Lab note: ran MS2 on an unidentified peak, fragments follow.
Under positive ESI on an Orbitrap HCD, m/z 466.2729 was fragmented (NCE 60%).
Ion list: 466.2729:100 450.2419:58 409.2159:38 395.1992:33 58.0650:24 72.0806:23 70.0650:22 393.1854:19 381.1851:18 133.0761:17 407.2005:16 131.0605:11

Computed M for [M+H]+: 466.2729 - 1.0073 = 465.2656
Searched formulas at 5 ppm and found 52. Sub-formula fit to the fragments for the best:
C25H40FN3S2 +1.8 ppm, 100%
C28H31N7 +3.3 ppm, 100%
C20H32F5N7 +3.6 ppm, 100%
Fragment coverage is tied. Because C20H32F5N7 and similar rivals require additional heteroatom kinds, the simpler C28H31N7 is chosen (+3.3 ppm; RDBE 17).
The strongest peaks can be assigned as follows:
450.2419 C27H28N7+, loss of CH4
409.2159 C25H25N6+, loss of C3H7N
395.1992 C24H23N6+, loss of C4H9N
393.1854 C24H21N6+, loss of C4H11N
72.0806 C4H10N+, loss of C24H22N6
70.0650 C4H8N+, loss of C24H24N6
58.0650 C3H8N+, loss of C25H24N6
Any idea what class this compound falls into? Phenylbenzimidazoles
Solution: Methylproamine (C28H31N7), SMILES Cc1cc(N(C)C)ccc1-c1nc2ccc(-c3nc4ccc(N5CCN(C)CC5)cc4[nH]3)cc2[nH]1.
